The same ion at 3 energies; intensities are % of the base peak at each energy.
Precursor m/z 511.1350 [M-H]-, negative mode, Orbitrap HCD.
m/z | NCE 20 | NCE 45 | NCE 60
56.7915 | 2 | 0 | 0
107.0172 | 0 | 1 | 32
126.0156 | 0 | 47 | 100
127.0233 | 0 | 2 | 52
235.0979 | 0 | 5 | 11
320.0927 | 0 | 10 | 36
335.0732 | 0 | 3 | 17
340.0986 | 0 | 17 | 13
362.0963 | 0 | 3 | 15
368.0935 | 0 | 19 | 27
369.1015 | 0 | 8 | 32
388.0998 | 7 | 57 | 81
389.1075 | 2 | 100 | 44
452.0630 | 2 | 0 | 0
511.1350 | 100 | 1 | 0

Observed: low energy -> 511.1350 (C24H21F2N6O3S-) base peak; high energy -> 126.0156 (C6H2F2N-) base peak.
Q: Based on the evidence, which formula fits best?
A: C24H22F2N6O3S
Q: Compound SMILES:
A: c1nc2[nH]cc(C(=O)c3c(F)ccc(NS(=O)(=O)N(C)CC)c3F)c2cc1-c1cnc(C2CC2)nc1
